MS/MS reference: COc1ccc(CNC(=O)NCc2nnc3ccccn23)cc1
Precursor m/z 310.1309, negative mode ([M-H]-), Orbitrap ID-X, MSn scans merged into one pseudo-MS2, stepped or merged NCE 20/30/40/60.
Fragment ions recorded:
mz,intensity
41.0142,18
50.0033,6
67.0298,2
91.0297,13
118.0405,100
147.0663,10
173.0460,23
191.0810,8
310.1287,5
